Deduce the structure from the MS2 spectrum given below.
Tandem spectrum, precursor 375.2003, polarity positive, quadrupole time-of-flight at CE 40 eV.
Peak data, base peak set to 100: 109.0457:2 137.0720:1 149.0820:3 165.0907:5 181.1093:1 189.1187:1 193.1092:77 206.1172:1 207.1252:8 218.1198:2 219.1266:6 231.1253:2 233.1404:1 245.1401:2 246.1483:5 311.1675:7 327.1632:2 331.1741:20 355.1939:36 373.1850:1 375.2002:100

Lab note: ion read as [M+H]+, so M = 375.2003 - 1.0073 = 374.1930 Da.
How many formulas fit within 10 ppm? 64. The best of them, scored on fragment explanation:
C17H25F3N4O2 +0.2 ppm, 90%
C17H33F3OS2 +1.4 ppm, 89%
C20H24F2N4O +3.2 ppm, 93%
Fragment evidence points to C20H24F2N4O; deviation +3.2 ppm, 10 rings plus double bonds.
The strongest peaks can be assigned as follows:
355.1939 C20H24FN4O+, loss of hydrogen fluoride (FH)
331.1741 C18H21F2N4+, loss of C2H4O
246.1483 C13H18N4O+, loss of C7H7F2
207.1252 C10H15N4O+, loss of C10H10F2
193.1092 C9H13N4O+, loss of C11H12F2
165.0907 C8H11N3O+, loss of C12H14F2N
Fragment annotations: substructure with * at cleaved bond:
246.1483 *C1CCN(c2cc(N3CCOCC3)ncn2)CC1
165.0907 *c1cc(N2CCOCC2)ncn1
Here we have 4-(6-{4-[fluoro(2-fluorophenyl)methyl]piperidin-1-yl}pyrimidin-4-yl)morpholine, C20H24F2N4O, whose SMILES is Fc1ccccc1C(F)C1CCN(c2cc(N3CCOCC3)ncn2)CC1.
